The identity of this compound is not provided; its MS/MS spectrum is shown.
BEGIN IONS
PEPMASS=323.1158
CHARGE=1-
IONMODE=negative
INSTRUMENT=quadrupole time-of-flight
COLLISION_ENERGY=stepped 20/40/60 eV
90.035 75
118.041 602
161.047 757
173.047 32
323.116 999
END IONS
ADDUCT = [M-H]-
FORMULA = C17H16N4O3
SMILES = c1ccccc1CC(CNC(=O)c1ccc2[nH]nnc2c1)C(=O)O
